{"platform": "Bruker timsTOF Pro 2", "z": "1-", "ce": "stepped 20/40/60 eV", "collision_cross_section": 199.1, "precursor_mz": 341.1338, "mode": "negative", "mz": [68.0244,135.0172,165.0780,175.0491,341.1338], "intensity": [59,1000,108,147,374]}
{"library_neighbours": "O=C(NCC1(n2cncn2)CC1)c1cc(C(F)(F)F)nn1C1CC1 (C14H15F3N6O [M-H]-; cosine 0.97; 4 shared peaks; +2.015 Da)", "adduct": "[M-H]-", "formula": "C14H17F3N6O", "rdbe": "8", "groups": "amide; pyrazole; trifluoromethyl", "smiles": "CC(NC(=O)c1cc(C(F)(F)F)nn1C1CC1)C(C)n1cncn1", "name": "1-cyclopropyl-N-[3-(1H-1,2,4-triazol-1-yl)butan-2-yl]-3-(trifluoromethyl)-1H-pyrazole-5-carboxamide"}
